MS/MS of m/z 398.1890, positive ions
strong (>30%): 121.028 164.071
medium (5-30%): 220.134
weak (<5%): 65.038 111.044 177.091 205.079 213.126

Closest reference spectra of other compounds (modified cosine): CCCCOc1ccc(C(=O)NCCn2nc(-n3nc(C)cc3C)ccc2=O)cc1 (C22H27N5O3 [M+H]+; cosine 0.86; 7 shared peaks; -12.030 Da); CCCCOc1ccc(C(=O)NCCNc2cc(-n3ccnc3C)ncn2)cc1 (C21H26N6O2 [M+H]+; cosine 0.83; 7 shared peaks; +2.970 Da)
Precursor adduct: [M+H]+
Candidate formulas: C19H31ClF3NS (-0.2 ppm), C16H30Cl2FN5O (+1.5 ppm), C22H27N3O2S (-1.7 ppm), C30H23N (-3.3 ppm), C17H30F3N3S2 (-4.0 ppm); 44 CHNOPSFCl formulas within 5 ppm
Suggest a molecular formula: C22H27N3O2S
Key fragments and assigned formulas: 220.134 C13H18NO2+; 164.071 C9H10NO2+; 121.028 C7H5O2+
Putative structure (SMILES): CCCCOc1ccc(C(=O)NCCn2nc(C)c(-c3ccsc3)c2C)cc1
Instrument: Orbitrap ID-X
Energy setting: NCE 60%
